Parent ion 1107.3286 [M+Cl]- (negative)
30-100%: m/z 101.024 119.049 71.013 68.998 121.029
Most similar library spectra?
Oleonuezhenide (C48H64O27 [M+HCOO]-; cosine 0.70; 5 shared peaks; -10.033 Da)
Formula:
C48H64O27
Product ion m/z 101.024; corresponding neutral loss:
C44H59ClO24
Which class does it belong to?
Saccharolipids
Which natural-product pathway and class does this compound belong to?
Terpenoids; Monoterpenoids; Secoiridoid monoterpenoids
Structure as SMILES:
C1(OC2OC(CO)C(O)C(O)C2O)OC=C(C(=O)OC)C(CC(=O)OCC2OC(OCCc3ccc(OC(=O)CC4C(C(=O)OC)=COC(OC5OC(CO)C(O)C(O)C5O)C4=CC)cc3)C(O)C(O)C2O)C1=CC
Annotated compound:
GI-3
Family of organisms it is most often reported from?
Oleaceae
Which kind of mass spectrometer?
Orbitrap ID-X
Energy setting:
NCE 60
